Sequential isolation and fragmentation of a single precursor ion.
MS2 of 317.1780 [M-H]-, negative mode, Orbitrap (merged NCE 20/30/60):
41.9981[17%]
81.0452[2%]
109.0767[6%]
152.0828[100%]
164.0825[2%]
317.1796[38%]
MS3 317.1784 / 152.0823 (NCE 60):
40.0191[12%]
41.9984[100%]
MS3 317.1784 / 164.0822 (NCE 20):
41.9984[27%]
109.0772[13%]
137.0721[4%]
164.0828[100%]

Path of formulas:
C17H22FN4O-, minus C10H12FN gives C7H10N3O-
C17H22FN4O-, minus C9H12FN gives C8H10N3O-
Formula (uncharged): C17H23FN4O. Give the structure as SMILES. CCCc1cc(C(=O)NCC(c2cccc(F)c2)N(C)C)n[nH]1. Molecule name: N-[2-(dimethylamino)-2-(3-fluorophenyl)ethyl]-3-propyl-1H-pyrazole-5-carboxamide.
